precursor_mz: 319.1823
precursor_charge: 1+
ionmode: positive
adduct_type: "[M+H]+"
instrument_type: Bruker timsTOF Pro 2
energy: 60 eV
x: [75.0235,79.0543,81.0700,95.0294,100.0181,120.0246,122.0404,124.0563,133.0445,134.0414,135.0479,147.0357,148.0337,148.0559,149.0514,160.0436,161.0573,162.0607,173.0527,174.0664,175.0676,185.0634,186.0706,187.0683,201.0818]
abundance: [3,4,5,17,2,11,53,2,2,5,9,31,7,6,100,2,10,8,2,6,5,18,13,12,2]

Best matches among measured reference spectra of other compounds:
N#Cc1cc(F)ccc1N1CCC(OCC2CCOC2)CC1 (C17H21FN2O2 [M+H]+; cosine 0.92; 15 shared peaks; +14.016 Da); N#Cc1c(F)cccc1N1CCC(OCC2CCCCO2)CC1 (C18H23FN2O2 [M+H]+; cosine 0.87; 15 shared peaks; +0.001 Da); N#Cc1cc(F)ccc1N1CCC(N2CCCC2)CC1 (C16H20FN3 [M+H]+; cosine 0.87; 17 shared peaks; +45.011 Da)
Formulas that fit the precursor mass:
C11H23FN8S (-0.1 ppm), C15H24F2N2O3 (-1.5 ppm), C18H23FN2O2 (+2.1 ppm), C16H28FO3P (-3.1 ppm), C11H20F2N8O (+6.9 ppm); 24 CHNOPSFCl formulas within 10 ppm
Candidate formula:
C18H23FN2O2
Label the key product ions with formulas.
187.0683 C11H8FN2+; 186.0706 C12H9FN+; 185.0634 C12H8FN+; 149.0514 C8H6FN2+; 147.0357 C8H4FN2+; 122.0404 C7H5FN+; 120.0246 C7H3FN+; 95.0294 C6H4F+
SMILES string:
C1(COC2CCN(c3ccc(F)cc3C#N)CC2)CCCCO1
Compound:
5-fluoro-2-{4-[(oxan-2-yl)methoxy]piperidin-1-yl}benzonitrile
